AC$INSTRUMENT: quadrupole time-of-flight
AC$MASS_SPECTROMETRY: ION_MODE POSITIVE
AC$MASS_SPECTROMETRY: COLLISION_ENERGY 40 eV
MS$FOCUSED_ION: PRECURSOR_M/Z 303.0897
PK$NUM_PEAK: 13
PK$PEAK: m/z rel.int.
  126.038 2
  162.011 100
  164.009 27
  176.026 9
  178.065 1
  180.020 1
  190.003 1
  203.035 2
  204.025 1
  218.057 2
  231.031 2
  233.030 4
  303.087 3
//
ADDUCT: [M+H-H2O]+
FORMULA: C16H17ClN2O3
FRAGMENTS: 162.011 C9H5ClN+
SMILES: COC1CC(CO)N(C(=O)c2ccc3ccc(Cl)cc3n2)C1
